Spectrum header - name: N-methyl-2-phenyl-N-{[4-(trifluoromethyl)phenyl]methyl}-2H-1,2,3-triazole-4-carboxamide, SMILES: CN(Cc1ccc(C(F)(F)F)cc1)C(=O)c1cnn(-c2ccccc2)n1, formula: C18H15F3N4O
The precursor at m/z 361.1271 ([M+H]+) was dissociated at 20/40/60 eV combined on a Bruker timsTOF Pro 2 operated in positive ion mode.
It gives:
# m/e  Int.  Annotation
109.0454  17  C7H6F+
117.0457  2
119.0296  2  C8H4F+
139.0360  2
159.0423  100  C8H6F3+
172.0513  13  C9H6N3O+
304.1068  9
361.1282  15  C18H16F3N4O+
